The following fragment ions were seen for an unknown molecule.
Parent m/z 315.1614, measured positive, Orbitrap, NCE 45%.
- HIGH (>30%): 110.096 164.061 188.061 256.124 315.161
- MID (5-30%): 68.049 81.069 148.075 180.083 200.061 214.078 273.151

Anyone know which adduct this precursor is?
[M+H]+
Formula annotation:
C17H19FN4O
Which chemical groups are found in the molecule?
amide; aniline nitrogen; benzene ring; pyrrolidine; pyrimidine; aryl fluoride
Top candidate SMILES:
C1(C)CC2CN(C(C)=O)CC2N1c1ncnc2cc(F)ccc12
